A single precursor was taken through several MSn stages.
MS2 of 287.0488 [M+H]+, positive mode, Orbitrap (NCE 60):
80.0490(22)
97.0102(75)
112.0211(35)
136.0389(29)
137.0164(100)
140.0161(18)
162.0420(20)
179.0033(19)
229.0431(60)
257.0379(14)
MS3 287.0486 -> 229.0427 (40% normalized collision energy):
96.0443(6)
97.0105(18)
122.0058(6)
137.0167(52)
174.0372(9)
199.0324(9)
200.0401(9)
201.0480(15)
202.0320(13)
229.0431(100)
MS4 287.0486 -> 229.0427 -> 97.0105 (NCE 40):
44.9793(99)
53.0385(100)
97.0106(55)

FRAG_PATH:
C14H11N2O3S+ -(C2H2O2)-> C12H9N2OS+
Formula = C14H10N2O3S
Smiles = c1cc(-c2csc(Nc3ccc4c(c3)OCO4)n2)co1
